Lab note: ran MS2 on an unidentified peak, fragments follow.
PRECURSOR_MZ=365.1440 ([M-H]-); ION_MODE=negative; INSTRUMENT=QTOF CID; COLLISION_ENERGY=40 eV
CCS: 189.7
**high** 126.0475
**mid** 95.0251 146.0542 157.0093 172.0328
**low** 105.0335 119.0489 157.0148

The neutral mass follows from [M-H]- as 365.1440 + 1.0073 = 366.1513 Da.
10 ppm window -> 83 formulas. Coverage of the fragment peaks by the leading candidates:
C19H24ClFN2O2 +0.7 ppm, 98%
C18H24FN2O3P +1.1 ppm, 98%
C12H24ClFN8S -1.2 ppm, 100%
C17H20F2N4O3 +2.5 ppm, 100%
C17H23FN4O2S -3.5 ppm, 100%
Equal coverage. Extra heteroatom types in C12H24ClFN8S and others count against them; C17H20F2N4O3 stands (+2.5 ppm, RDBE 9).
Observed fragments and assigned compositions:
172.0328 C6H4F2N3O-, loss of C11H15NO2
146.0542 C5H6F2N3-, loss of C12H13NO3
126.0475 C5H5FN3-, loss of C12H14FNO3
Which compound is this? 3-[3-(difluoromethyl)-1-methyl-1H-pyrazol-4-yl]-1-[(2-phenyl-1,4-dioxan-2-yl)methyl]urea, C17H20F2N4O3, SMILES Cn1cc(NC(=O)NCC2(c3ccccc3)COCCO2)c(C(F)F)n1.
